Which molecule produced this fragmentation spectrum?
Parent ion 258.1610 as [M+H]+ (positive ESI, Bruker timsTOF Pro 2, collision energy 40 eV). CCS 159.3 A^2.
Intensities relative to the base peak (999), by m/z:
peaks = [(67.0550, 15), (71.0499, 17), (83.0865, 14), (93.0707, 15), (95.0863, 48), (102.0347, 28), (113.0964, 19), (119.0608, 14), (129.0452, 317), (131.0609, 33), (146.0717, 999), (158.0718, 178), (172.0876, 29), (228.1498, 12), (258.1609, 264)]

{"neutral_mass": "257.1528", "formula": "C15H19N3O", "rdbe": "8", "groups": "aniline nitrogen; benzene ring; pyrimidine", "smiles": "c1cccc2c(NCCCC3CCOC3)ncnc12"}
